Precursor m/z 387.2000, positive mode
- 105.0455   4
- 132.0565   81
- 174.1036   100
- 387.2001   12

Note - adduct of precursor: [M+H]+
Exact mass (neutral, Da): 386.1918
Which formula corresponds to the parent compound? C21H24F2N4O
Ion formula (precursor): C21H25F2N4O+
Double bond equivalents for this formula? 11
Which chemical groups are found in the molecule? tertiary amine, benzene ring, pyridine, piperidine, pyrazole, aryl fluoride
Report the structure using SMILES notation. CC(C)n1ncc2cc(CN3CCC(Oc4ccc(F)cc4F)CC3)cnc21
Which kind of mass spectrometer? Bruker timsTOF Pro 2
CE: 20/40/60 eV combined
Collision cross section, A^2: 201.5
